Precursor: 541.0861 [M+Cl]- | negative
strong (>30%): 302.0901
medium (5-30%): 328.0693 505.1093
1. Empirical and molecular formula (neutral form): C24H16F6N4O2
2. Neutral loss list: ClH (hydrogen chloride) to 505.1093
3. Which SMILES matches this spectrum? N#Cc1ccc(CC(=NNC(=O)Nc2ccc(OC(F)(F)F)cc2)c2cccc(C(F)(F)F)c2)cc1
4. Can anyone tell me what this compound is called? Metaflumizone
5. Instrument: Orbitrap ID-X
6. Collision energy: NCE 20%
